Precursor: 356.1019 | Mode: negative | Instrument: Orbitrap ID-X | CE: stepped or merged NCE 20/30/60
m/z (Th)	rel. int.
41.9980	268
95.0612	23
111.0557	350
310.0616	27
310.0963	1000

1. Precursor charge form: [M+HCOO]-
2. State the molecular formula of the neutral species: C14H18ClN3O3
3. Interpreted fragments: 310.0963 C14H17ClN3O3-; 111.0557 C5H7N2O-; 41.9980 CNO-
4. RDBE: 7
5. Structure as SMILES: CCOC(=O)N1CCN(C(=O)Nc2cccc(Cl)c2)CC1
